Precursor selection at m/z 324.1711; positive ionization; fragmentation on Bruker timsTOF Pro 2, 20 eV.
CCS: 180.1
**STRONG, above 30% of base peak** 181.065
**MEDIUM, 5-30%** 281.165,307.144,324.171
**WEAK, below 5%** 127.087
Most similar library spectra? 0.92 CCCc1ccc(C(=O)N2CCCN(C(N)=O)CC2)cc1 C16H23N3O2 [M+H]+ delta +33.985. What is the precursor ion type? [M+H]+. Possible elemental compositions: C19H21N3O2 (+1.4 ppm), C14H24F3N3S (-1.5 ppm), C16H22FN3O3 (-2.2 ppm), C15H17N9 (+9.7 ppm); 28 CHNOPSFCl formulas within 10 ppm. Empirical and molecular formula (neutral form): C19H21N3O2. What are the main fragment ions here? 307.144 C19H19N2O2+; 281.165 C18H21N2O+; 181.065 C13H9O+. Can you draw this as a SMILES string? c1(C(=O)N2CCCN(C(N)=O)CC2)ccc(-c2ccccc2)cc1. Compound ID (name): 4-{[1,1'-biphenyl]-4-carbonyl}-1,4-diazepane-1-carboxamide.
